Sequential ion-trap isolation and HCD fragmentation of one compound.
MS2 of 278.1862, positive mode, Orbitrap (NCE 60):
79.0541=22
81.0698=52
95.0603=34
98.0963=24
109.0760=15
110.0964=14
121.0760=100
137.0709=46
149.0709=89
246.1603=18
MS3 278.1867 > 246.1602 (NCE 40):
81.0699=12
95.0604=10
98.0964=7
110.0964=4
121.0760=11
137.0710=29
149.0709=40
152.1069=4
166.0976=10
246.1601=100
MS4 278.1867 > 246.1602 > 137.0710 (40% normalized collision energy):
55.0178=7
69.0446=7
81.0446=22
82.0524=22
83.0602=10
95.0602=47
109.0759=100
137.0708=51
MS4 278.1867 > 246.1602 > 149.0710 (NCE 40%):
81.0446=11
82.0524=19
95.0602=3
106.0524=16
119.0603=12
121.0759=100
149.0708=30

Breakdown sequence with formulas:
C15H24N3O2+ -(CH4O)-> C14H20N3O+ -(C7H11N)-> C7H9N2O+
C15H24N3O2+ -(CH4O)-> C14H20N3O+ -(C6H11N)-> C8H9N2O+
- The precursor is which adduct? [M+H]+
- MolecularFormula: C15H23N3O2
- Which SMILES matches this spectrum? COC1(CNC(=O)C2CCc3nccn3C2)CCCC1
